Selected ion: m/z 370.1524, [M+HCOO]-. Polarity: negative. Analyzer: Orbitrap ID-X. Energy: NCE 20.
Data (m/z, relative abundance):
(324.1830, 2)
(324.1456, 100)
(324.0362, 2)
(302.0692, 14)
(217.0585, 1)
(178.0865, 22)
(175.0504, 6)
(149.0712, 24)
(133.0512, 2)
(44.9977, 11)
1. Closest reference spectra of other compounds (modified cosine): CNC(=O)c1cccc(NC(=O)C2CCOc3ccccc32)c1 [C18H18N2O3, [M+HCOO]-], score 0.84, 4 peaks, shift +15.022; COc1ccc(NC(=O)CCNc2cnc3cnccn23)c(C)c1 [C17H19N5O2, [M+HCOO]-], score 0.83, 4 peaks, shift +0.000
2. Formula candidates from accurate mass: C17H19N5O2 (+1.0 ppm), C13H24FNO7 (+1.6 ppm), C14H20FN5O3 (-2.5 ppm), C12H19F4N5O (+5.0 ppm); 15 CHNOPSFCl formulas within 5 ppm
3. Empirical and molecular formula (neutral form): C17H19N5O2
4. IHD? 11
